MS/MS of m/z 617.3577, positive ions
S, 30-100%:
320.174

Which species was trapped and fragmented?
[2M+Na]+
Which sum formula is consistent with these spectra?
C18H23N3O
Instrument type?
Bruker timsTOF Pro 2
Collision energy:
40 eV
CCS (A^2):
253.6
